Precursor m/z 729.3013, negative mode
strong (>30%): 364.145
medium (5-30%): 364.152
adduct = [2M-H]-
formula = C21H20FN3O2
instrument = Bruker timsTOF Pro 2
collision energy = 20 eV
ccs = 270.9
